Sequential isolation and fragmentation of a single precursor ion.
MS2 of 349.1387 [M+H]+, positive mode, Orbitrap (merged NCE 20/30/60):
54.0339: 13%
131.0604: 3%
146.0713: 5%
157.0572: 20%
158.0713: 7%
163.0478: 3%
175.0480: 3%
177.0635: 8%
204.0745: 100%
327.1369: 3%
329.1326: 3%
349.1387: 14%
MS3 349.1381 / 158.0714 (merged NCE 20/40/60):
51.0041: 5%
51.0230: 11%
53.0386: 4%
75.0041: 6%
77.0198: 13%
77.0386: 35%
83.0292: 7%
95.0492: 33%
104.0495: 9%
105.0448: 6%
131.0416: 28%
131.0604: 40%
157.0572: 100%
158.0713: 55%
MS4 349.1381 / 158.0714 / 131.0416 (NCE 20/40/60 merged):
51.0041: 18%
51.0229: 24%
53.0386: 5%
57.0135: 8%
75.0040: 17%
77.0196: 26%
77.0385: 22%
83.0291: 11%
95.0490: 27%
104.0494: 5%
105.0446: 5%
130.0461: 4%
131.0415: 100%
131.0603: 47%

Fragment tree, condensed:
C16H16F3N6+, minus C7H8F3N3 gives C9H8N3+
FORMULA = C16H15F3N6
SMILES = FC(F)(F)c1cc2n(n1)CCN(Cc1nncn1-c1ccccc1)C2
